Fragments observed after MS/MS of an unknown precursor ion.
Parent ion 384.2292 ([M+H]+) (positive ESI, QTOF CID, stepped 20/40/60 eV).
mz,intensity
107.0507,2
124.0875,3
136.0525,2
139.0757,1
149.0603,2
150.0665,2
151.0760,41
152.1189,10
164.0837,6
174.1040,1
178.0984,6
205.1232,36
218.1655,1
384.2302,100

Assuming [M+H]+, what neutral mass results? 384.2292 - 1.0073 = 383.2219 Da.
46 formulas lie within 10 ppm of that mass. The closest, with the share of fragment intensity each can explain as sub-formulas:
C19H30FN3O4 -0.3 ppm, 100%
C15H29N9OS +0.9 ppm, 100%
C22H29N3O3 +2.7 ppm, 100%
Parsimony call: C22H29N3O3 (+2.7 ppm, RDBE 10) beats C19H30FN3O4, which covers the fragments equally but needs more heteroatom kinds.
The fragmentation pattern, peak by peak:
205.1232 C13H17O2+, loss of C9H13N3O
178.0984 C9H12N3O+, loss of C13H18O2
164.0837 C8H10N3O+, loss of C14H20O2
152.1189 C8H14N3+, loss of C14H16O3
151.0760 C9H11O2+, loss of C13H19N3O
124.0875 C6H10N3+, loss of C16H20O3
The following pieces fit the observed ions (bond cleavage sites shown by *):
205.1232 *C1(c2ccc(OC)c(OC)c2)CCCC1
178.0984 *C(=O)Nc1cc(C2CC2)n(CC)n1
164.0837 *Cn1nc(NC(*)=O)cc1C1CC1
152.1189 *Nc1cc(C2CC2)n(CC)n1
Verdict: CCn1nc(NC(=O)C2(c3ccc(OC)c(OC)c3)CCCC2)cc1C1CC1 (formula C22H29N3O3).
